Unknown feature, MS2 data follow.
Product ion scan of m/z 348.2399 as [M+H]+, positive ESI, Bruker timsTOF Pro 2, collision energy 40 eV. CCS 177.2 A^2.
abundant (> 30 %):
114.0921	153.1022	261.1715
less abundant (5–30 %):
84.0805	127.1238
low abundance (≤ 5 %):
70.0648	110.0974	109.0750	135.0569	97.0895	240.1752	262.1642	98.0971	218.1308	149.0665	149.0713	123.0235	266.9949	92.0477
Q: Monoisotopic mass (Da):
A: 347.2321
Q: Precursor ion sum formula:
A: C18H30N5O2+
Q: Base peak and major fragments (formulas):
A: 261.1715 C14H21N4O+, 153.1022 C8H13N2O+, 127.1238 C7H15N2+, 114.0921 C6H12NO+, 110.0974 C7H12N+, 84.0805 C5H10N+, 70.0648 C4H8N+
Q: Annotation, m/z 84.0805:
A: C5H10N+
Q: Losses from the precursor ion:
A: C4H9NO (morpholine) to 261.1715
Q: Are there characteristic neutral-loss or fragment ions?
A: 70.0648 = pyrrolinium (proline/pyrrolidine immonium)
Q: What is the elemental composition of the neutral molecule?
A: C18H29N5O2
Q: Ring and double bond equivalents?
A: 7
Q: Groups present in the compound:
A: tertiary amine, urea, pyridine, morpholine, pyrrolidine
Q: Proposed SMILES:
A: O=C(NCc1cccnc1)NCC1CCN(CCN2CCOCC2)C1
